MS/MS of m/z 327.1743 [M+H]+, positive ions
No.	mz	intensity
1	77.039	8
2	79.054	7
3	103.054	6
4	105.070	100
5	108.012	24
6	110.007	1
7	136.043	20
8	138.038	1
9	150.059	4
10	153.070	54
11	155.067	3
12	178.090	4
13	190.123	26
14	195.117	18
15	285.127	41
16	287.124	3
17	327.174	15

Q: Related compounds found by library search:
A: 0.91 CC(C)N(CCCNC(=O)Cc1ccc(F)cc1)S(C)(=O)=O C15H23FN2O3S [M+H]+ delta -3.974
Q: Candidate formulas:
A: C16H26N2O3S (+1.9 ppm), C12H25F2N4O2P (-4.0 ppm), C18H24F2O3 (-7.1 ppm); 38 CHNOPSFCl formulas within 10 ppm
Q: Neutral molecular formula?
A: C16H26N2O3S
Q: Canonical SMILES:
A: Cc1ccccc1CC(=O)NCCCN(C(C)C)S(C)(=O)=O
Q: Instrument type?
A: Bruker timsTOF Pro 2
Q: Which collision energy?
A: 20/40/60 eV combined
Q: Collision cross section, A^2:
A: 174.5
